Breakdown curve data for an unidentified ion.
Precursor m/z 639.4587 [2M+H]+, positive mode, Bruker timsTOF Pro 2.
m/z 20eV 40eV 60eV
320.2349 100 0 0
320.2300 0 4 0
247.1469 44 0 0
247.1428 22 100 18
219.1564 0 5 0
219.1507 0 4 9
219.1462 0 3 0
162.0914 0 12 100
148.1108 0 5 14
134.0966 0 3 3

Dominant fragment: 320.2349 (C18H30N3O2+) at low energy, 162.0914 (C10H12NO+) at high energy.
FRAGMENTS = 320.2349 C18H30N3O2+, 247.1428 C14H19N2O2+, 162.0914 C10H12NO+, 148.1108 C10H14N+
FORMULA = C18H29N3O2
SMILES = CCN(CC(=O)NC(C)(C)C)C(=O)c1cccc(NC(C)C)c1
